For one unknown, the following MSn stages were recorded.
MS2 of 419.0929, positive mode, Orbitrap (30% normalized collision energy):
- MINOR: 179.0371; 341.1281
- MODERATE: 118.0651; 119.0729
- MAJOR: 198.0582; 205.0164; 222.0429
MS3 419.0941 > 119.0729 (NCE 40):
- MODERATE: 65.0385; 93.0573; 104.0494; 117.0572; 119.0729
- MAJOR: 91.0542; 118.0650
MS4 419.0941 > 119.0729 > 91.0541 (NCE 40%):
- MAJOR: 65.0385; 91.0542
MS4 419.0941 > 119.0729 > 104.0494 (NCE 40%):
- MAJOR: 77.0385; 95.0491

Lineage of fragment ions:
C19H20ClN4O3S+ -(C11H11ClN3O3S)-> C8H9N+ -(CH2N)-> C7H7+
C19H20ClN4O3S+ -(C11H11ClN3O3S)-> C8H9N+ -(CH3)-> C7H6N+
{"adduct": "[M+H]+", "formula": "C19H19ClN4O3S", "smiles": "CC(NC(=O)c1cn[nH]c1-c1ccc(Cl)cc1)c1cccc(NS(C)(=O)=O)c1"}
